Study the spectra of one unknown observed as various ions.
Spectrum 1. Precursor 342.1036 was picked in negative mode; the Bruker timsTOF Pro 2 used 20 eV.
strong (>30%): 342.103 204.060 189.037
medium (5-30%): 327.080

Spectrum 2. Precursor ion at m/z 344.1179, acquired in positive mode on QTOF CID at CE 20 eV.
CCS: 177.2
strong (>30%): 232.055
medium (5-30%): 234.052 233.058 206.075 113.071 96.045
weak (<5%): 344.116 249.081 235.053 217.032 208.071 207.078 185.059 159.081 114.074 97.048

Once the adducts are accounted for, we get 343.1109 from 342.1036 as [M-H]-; 343.1106 from 344.1179 as [M+H]+.
FORMULA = C16H17N5O2S
FRAGMENTS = from the [M-H]- precursor, 327.080 C15H13N5O2S-, 204.060 C10H10N3S-
SMILES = c1nc(CNC(=O)Nc2c(SC)cnn2-c2ccccc2)c(C)o1
